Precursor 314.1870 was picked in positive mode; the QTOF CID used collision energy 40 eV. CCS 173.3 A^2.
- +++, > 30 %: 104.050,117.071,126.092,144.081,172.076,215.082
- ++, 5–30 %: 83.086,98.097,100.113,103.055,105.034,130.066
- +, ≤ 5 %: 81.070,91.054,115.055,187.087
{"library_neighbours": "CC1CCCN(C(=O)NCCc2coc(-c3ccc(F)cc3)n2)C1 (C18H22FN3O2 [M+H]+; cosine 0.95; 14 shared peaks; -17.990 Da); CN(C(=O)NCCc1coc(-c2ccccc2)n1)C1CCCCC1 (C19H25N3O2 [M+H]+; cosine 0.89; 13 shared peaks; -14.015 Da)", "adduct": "[M+H]+", "candidate_formulas": "C18H23N3O2 (+2.2 ppm), C10H27N5O4S (+4.3 ppm), C13H29FNO4P (-6.7 ppm), C11H28N3O5P (+9.8 ppm); 25 CHNOPSFCl formulas within 10 ppm", "formula": "C18H23N3O2", "fragments": "215.082 C12H11N2O2+, 172.076 C11H10NO+, 144.081 C10H10N+, 126.092 C7H12NO+, 100.113 C6H14N+", "smiles": "O=C(NCCc1coc(-c2ccccc2)n1)N1CCCCCC1"}
